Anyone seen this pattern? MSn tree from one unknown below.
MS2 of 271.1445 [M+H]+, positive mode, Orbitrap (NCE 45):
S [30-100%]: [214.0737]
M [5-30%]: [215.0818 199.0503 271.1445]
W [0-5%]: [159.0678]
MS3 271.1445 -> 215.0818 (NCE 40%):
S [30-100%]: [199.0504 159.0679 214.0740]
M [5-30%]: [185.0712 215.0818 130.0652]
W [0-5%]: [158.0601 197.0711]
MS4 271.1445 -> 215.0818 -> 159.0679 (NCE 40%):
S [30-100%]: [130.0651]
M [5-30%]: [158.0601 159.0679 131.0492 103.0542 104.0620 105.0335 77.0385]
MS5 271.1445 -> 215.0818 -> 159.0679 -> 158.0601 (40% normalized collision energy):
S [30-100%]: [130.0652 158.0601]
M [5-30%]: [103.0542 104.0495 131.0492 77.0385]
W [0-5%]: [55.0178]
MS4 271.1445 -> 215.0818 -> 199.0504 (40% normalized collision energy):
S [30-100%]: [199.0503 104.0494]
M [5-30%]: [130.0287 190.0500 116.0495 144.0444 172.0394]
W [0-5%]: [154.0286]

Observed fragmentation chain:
C16H19N2O2+ -(C4H8)-> C12H11N2O2+ -(C2H2NO)-> C10H9NO+ -(H)-> C10H8NO+
C16H19N2O2+ -(C4H8)-> C12H11N2O2+ -(CH4)-> C11H7N2O2+
{"formula": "C16H18N2O2", "class": "Organoheterocyclic compounds > Quinolines and derivatives > Pyrroloquinolines", "name": "Quinolactacin A", "smiles": "CCC(C)C1NC(=O)c2c1n(C)c1ccccc1c2=O"}
